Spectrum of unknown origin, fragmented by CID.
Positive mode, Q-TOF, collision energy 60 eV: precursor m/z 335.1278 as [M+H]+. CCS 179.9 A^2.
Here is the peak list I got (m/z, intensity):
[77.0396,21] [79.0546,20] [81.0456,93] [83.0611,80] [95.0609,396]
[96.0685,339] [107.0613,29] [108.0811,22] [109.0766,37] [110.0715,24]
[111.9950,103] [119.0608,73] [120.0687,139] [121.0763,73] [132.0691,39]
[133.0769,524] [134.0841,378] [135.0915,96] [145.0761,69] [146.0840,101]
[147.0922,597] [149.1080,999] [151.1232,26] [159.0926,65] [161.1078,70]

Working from [M+H]+: M = 335.1278 - 1.0073 = 334.1205 Da.
Taking C16H19ClN4O2 from the 76 candidates at 10 ppm (+2.6 ppm error, RDBE 9).
My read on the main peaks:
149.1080 C9H13N2+, loss of C7H7ClN2O2
147.0922 C9H11N2+, loss of C7H9ClN2O2
146.0840 C9H10N2+, loss of C7H10ClN2O2
134.0841 C8H10N2+, loss of C8H10ClN2O2
133.0769 C8H9N2+, loss of C8H11ClN2O2
120.0687 C7H8N2+, loss of C9H12ClN2O2
111.9950 C5H3ClN+, loss of C11H17N3O2
96.0685 C5H8N2+, loss of C11H12ClN2O2
95.0609 C5H7N2+, loss of C11H13ClN2O2
It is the C16H19ClN4O2 compound drawn as Cn1ccnc1C(NC(=O)c1ccc(Cl)cn1)C1CCOCC1.
